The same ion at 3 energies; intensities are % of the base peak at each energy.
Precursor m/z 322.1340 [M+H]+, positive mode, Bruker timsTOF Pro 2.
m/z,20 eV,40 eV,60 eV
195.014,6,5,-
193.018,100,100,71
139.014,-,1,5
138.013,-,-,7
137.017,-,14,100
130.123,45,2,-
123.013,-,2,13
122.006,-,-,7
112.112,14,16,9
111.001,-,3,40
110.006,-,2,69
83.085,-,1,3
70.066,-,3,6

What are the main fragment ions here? 193.018 C7H5N4OS+, 130.123 C7H16NO+, 112.112 C7H14N+. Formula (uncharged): C14H19N5O2S. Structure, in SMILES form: CCC1(O)CCN(C(=O)Nc2c[nH]nc2-c2nccs2)CC1.
